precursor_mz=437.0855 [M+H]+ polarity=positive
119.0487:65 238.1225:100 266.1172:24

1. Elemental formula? C23H21BrN2O2
2. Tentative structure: Cc1ccc(C(=O)NC(Cc2ccccc2)C(=O)Nc2ccc(Br)cc2)cc1
3. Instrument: Orbitrap ID-X
4. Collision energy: stepped or merged NCE 20/30
